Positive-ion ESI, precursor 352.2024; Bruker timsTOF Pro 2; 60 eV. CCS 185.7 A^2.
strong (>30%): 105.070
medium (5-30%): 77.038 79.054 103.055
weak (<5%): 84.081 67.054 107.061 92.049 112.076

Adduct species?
[M+H]+
Monoisotopic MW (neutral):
351.1947
Which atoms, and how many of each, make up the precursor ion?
C21H26N3O2+
From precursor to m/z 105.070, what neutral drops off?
C13H17N3O2
Deduce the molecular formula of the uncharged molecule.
C21H25N3O2
Predicted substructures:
amide, lactam, benzene ring, pyridine
Give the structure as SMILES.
C(c1ccccn1)N(Cc1ccccc1C)C(=O)C1CCCCC(=O)N1
Name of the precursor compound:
N-[(2-methylphenyl)methyl]-7-oxo-N-[(pyridin-2-yl)methyl]azepane-2-carboxamide
